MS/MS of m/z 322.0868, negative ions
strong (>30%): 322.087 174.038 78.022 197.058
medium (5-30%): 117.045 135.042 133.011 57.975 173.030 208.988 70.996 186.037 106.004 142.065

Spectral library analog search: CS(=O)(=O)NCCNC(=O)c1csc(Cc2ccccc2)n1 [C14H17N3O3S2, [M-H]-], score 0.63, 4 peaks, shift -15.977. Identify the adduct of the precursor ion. [M-H]-. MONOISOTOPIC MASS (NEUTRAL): 323.0953. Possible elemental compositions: C8H16F3N3O7 (+0.1 ppm), C14H17N3O4S (+0.3 ppm), C9H15ClF5N5 (+1.4 ppm), C9H20F3N3O2S2 (-2.6 ppm), C15H13N7S (-3.8 ppm); 35 CHNOPSFCl formulas within 5 ppm. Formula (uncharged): C15H13N7S. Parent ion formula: C15H12N7S-. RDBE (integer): 13. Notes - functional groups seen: benzene ring, thiazole. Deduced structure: c1ccc(-c2csc(CCNc3ccc4nnnn4n3)n2)cc1. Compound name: N-[2-(4-phenyl-1,3-thiazol-2-yl)ethyl]tetraazolo[1,5-b]pyridazin-6-amine. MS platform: Orbitrap ID-X. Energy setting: stepped or merged NCE 20/30/60.
